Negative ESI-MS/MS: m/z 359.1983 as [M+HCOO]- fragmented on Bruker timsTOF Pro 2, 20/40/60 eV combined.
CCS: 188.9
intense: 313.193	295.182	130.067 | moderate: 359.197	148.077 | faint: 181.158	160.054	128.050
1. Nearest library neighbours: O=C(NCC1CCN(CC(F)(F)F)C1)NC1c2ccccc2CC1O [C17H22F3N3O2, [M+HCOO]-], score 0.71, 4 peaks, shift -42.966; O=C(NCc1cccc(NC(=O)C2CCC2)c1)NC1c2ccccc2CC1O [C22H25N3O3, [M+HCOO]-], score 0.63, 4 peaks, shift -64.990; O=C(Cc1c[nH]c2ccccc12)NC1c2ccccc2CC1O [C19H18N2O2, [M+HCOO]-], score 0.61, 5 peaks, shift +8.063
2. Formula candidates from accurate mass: C14H29F3N2S (-0.8 ppm), C19H26N2O2 (+2.1 ppm), C17H25F3N2 (+9.9 ppm); 18 CHNOPSFCl formulas within 10 ppm
3. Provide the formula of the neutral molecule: C19H26N2O2
4. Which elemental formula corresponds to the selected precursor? C20H27N2O4-
5. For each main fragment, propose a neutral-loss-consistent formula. 313.193 C19H25N2O2-; 295.182 C19H23N2O-; 148.077 C9H10NO-; 130.067 C9H8N-
6. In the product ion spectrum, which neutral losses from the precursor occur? CH2O2 (formic acid from the adduct) to 313.193
7. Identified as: 1-[2-(cyclohept-1-en-1-yl)ethyl]-3-[(1R,2S)-2-hydroxy-2,3-dihydro-1H-inden-1-yl]urea
8. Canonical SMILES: O=C(NCCC1=CCCCCC1)NC1c2ccccc2CC1O
